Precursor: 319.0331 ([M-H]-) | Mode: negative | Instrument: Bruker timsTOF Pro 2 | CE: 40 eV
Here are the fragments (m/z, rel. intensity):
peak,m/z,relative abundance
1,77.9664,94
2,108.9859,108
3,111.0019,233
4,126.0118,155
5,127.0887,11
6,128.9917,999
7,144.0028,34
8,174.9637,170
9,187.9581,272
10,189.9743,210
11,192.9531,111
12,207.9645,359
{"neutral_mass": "320.0398", "formula": "C12H14ClFN2O3S", "groups": "amide, sulfonamide, benzene ring, aryl fluoride, aryl chloride", "smiles": "NC(=O)CC1(CNS(=O)(=O)c2ccc(Cl)cc2F)CC1"}
